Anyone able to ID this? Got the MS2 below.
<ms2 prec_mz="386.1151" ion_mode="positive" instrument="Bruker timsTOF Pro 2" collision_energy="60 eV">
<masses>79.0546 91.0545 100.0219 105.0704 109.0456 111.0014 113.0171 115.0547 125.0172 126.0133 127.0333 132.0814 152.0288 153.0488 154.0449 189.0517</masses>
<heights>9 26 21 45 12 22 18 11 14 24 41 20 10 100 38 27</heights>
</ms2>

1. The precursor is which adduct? [M+H]+
2. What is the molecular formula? C17H18F3N3O2S
3. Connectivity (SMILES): O=C(C(OCC(F)(F)F)c1ccccc1)N1CCN(c2nccs2)CC1
4. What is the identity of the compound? 2-phenyl-1-[4-(1,3-thiazol-2-yl)piperazin-1-yl]-2-(2,2,2-trifluoroethoxy)ethan-1-one
